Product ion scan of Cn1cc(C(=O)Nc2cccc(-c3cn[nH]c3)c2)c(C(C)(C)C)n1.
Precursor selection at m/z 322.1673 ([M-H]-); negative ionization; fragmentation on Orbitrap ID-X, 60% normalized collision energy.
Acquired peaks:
above 30% of base peak: [184.0521, 157.0411]
5-30%: [292.1217, 158.0728, 157.0649, 41.9983, 306.1375]
below 5%: [141.0462, 130.0538, 322.1678, 131.0616]
